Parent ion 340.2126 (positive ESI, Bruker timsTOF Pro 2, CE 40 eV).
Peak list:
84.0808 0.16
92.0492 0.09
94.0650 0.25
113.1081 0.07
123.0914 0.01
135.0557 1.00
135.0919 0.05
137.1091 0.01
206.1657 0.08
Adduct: [M+H]+
Formula: C19H25N5O
Smiles: Cc1cc(NC(=O)N2CCC(CN(C)Cc3cccnc3)C2)ccn1
